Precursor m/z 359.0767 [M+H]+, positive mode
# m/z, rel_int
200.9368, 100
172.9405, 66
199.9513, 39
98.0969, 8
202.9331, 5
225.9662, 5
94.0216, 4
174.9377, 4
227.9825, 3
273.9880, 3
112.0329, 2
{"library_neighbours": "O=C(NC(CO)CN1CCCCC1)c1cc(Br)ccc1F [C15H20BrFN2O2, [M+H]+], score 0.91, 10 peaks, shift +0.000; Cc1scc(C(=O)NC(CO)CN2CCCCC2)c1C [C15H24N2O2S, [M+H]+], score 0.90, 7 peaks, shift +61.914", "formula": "C15H20BrFN2O2", "fragments": "225.9662 C9H6BrFN+; 199.9513 C7H4BrFN+; 172.9405 C6H3BrF+; 98.0969 C6H12N+; 94.0216 C6H3F+", "rdbe": "6", "smiles": "O=C(NC(CO)CN1CCCCC1)c1cc(F)cc(Br)c1", "instrument": "Bruker timsTOF Pro 2", "collision_energy": "60 eV", "ccs": "178.3"}
